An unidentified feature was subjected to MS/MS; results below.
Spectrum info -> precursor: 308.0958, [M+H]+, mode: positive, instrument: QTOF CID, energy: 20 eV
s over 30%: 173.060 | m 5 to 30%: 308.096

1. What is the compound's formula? C15H17NO4S
2. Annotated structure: o1c(C(=O)NC2CCS(=O)(=O)C2)c(C)c2ccc(C)cc12
